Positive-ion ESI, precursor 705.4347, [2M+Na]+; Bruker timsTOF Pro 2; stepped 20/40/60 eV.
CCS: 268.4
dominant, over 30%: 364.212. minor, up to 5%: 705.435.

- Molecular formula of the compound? C19H27N5O
- Product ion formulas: 364.212 C19H27N5NaO+
